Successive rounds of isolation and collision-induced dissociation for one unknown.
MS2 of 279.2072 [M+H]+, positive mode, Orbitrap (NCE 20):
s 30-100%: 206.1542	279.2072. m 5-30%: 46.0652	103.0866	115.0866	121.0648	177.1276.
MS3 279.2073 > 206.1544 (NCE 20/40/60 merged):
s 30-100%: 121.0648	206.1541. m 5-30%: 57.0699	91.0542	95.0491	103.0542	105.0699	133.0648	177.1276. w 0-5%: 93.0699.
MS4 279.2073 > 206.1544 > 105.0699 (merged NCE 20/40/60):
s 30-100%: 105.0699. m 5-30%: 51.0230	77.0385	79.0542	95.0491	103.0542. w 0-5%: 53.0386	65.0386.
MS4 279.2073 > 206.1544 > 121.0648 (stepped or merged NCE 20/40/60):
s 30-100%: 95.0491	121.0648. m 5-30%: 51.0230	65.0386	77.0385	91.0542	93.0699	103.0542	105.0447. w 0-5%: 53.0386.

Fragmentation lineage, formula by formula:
C16H27N2O2+ -(C3H7NO)-> C13H20NO+ -(C5H11NO)-> C8H9+
C16H27N2O2+ -(C3H7NO)-> C13H20NO+ -(C5H11N)-> C8H9O+
Question: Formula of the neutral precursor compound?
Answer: C16H26N2O2
Question: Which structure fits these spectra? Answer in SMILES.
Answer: CCCCOc1cccc(CCNCC(=O)N(C)C)c1
Question: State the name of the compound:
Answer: Evenamide
